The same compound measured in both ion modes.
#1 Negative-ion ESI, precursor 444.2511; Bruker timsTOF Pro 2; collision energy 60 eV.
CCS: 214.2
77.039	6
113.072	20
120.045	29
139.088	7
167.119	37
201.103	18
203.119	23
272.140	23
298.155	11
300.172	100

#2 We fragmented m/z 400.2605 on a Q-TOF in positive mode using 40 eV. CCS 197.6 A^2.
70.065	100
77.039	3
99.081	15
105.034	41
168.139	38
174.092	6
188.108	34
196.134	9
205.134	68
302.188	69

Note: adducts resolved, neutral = 399.2529 from 444.2511 as [M+HCOO]-, 399.2532 from 400.2605 as [M+H]+.
MolecularFormula: C23H33N3O3
Fragmentation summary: from the [M+HCOO]- precursor, 300.172 C17H22N3O2-, 272.140 C15H18N3O2-, 203.119 C12H15N2O-, 167.119 C9H15N2O-, 120.045 C7H6NO-
Name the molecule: N-(1-benzoylpiperidin-4-yl)-1-(3,3-dimethylbutanoyl)pyrrolidine-2-carboxamide
Candidate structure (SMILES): CC(C)(C)CC(=O)N1CCCC1C(=O)NC1CCN(C(=O)c2ccccc2)CC1
